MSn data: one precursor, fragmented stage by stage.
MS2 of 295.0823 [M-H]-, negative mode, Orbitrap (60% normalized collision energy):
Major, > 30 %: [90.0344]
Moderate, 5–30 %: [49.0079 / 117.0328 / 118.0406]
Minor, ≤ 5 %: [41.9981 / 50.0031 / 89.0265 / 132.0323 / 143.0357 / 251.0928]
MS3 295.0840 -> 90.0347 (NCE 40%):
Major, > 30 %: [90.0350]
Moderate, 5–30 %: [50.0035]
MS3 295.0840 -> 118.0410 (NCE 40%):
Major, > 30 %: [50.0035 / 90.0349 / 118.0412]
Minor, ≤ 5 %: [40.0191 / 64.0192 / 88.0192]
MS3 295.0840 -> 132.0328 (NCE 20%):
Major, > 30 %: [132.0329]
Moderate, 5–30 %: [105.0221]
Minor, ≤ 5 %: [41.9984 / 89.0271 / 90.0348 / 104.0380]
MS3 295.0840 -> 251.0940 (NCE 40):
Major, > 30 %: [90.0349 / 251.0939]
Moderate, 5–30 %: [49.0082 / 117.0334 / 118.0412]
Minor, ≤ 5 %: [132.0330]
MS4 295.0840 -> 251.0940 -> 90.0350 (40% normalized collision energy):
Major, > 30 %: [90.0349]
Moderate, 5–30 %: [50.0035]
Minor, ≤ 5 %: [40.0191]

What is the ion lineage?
C15H11N4O3- -(C9H7NO3)-> C6H4N3-
C15H11N4O3- -(CO2)-> C14H11N4O-
Q: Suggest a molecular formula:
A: C15H12N4O3
Q: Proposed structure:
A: O=C(O)c1cccc(CNC(=O)c2ccc3n[nH]nc3c2)c1
